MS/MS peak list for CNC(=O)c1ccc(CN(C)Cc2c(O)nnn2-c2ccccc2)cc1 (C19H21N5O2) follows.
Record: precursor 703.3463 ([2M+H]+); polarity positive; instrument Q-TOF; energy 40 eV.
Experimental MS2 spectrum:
148.0759:9 174.0663:11 179.1184:100 352.1751:3
CCS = 251.4
